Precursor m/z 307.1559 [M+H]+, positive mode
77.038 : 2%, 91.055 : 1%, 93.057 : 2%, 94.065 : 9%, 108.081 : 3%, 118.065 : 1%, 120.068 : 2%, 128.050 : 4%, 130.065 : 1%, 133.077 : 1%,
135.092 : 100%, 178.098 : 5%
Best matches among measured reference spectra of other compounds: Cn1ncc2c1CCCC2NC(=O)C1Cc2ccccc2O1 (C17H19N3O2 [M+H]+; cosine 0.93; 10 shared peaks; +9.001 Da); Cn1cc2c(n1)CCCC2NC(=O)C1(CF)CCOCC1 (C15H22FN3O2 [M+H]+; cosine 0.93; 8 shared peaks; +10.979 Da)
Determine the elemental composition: C18H18N4O
What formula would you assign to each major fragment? 178.098 C9H12N3O+, 135.092 C8H11N2+, 128.050 C9H6N+, 108.081 C7H10N+, 94.065 C6H8N+
How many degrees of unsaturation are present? 12
Structure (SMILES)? Cn1ncc2c1CCCC2NC(=O)c1ccc2ccccc2n1
Instrument: Bruker timsTOF Pro 2
Which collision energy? 40 eV
Collision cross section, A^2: 179.2
